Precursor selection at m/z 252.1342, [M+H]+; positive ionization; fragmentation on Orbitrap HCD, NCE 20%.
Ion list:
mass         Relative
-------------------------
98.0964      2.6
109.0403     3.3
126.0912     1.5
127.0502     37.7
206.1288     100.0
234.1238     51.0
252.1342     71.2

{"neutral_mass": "251.1270", "neutral_losses": "H2O (water) to 234.1238; CH2O2 (formic acid (or H2O + CO)) to 206.1288", "formula": "C12H17N3O3", "groups": "carboxylic acid; amide; piperidine; imidazole", "smiles": "Cn1cnc(C(=O)N2CCCC(C)(C(=O)O)C2)c1"}
